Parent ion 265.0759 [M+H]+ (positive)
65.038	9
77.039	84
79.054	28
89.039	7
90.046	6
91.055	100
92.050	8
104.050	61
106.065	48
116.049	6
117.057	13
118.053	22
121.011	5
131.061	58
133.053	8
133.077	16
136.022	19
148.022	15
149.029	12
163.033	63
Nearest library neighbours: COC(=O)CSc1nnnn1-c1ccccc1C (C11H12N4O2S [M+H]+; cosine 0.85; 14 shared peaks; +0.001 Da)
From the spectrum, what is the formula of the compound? C11H12N4O2S
Fragment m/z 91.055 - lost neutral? C4H6N4O2S
Compute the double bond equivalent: 8
Suggested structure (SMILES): COC(=O)CSc1nnnn1-c1cccc(C)c1
Instrument: Bruker timsTOF Pro 2
Collision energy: 60 eV
Collision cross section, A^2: 155.7
